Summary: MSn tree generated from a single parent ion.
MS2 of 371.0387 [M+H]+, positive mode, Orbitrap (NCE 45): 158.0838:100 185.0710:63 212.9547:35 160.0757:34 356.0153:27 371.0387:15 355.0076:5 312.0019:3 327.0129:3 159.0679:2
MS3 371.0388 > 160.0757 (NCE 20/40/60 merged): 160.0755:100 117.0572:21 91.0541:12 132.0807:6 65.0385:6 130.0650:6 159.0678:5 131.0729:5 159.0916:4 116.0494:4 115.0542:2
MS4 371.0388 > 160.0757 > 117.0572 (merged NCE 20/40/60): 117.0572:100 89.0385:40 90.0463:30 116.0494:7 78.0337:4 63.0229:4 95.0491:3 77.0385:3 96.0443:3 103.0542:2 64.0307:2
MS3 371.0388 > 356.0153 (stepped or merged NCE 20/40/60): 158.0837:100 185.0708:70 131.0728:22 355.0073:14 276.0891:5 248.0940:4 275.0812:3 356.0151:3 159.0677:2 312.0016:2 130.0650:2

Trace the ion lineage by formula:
C18H16BrN2O2+ -(CH3)-> C17H13BrN2O2+
Formula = C18H15BrN2O2
Smiles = O(C)c1ccc(Br)cc1C(=O)Nc1cccc2nc(C)ccc12
